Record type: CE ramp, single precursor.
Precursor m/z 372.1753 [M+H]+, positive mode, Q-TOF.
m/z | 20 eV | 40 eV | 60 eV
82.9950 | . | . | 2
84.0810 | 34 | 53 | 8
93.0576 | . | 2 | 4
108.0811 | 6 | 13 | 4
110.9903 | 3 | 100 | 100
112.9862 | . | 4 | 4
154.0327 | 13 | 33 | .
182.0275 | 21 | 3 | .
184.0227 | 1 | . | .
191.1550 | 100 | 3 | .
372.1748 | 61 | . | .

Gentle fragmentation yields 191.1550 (C12H19N2+) as the main ion, while stronger fragmentation makes 110.9903 (C5H3OS+) the main ion.
Give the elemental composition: C20H25N3O2S. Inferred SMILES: CC(NC(=O)c1cccs1)C(=O)N1CCC(N(C)c2ccccc2)CC1. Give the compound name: N-(1-{4-[methyl(phenyl)amino]piperidin-1-yl}-1-oxopropan-2-yl)thiophene-2-carboxamide.
